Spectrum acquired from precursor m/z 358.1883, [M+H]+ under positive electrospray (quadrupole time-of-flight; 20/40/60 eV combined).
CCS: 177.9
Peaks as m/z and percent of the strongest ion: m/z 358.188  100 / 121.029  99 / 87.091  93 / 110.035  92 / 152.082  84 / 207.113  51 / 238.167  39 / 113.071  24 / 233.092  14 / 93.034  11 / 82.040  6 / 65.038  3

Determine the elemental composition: C18H23N5O3. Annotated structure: CC(C)n1ccc(NC(=O)N2CCN(C(=O)c3ccccc3O)CC2)n1.
